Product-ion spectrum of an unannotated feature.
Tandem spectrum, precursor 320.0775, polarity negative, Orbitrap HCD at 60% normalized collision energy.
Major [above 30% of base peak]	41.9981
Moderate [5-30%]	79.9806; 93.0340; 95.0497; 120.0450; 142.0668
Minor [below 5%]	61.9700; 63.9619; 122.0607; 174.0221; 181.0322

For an [M-H]- ion, the uncharged species has mass 320.0775 + 1.0073 = 321.0848 Da.
Mass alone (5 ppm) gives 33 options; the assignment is C13H17F2NO4S, error +0.4 ppm, RDBE 5.
Fragment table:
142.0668 C7H9FNO-, loss of C6H7FO3S
120.0450 C7H6NO-, loss of C6H10F2O3S
93.0340 C6H5O-, loss of C7H11F2NO3S
79.9806 H2NO2S-, loss of C13H14F2O2
41.9981 CNO-, loss of C12H16F2O3S; cyanate
With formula C13H17F2NO4S, the structure that explains the spectrum is Cc1cc(S(=O)(=O)NC(=O)C2CCCC(F)(F)C2)c(C)o1.
